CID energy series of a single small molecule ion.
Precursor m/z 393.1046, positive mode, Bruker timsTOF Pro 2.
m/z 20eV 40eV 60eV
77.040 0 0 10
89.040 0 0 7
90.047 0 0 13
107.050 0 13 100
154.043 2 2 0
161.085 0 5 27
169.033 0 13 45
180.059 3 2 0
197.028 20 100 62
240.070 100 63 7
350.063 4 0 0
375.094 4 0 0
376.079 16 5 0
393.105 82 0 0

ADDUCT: [M+H]+
FORMULA: C19H21ClN2O3S
SMILES: Cc1ccc(S(C)(=O)=O)cc1C(=O)N1CCNCC1c1cccc(Cl)c1
